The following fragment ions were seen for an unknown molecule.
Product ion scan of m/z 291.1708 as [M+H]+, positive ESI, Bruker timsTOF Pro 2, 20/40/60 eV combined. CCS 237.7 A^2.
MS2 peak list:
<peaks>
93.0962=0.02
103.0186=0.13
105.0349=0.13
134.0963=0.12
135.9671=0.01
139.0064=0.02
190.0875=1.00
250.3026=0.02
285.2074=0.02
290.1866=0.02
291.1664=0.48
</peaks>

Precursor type [M+H]+; M(neutral) = 291.1708 - 1.0073 = 290.1635 Da.
10 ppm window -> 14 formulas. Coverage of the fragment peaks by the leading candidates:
C9H22N8OS -0.7 ppm, 75%
C16H22N2O3 +1.7 ppm, 92%
C9H19FN8O2 +7.0 ppm, 84%
Given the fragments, C16H22N2O3 is the most plausible formula (+1.7 ppm; RDBE 7).
Working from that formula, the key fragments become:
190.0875 C11H12NO2+, loss of C5H11NO
134.0963 C9H12N+, loss of C7H11NO3
105.0349 C7H5O+, loss of C9H18N2O2; benzoyl
103.0186 C7H3O+, loss of C9H20N2O2
Formula C16H22N2O3 - structure CC(C)NC(=O)c1ccc(C(=O)N2CCCC2CO)cc1.
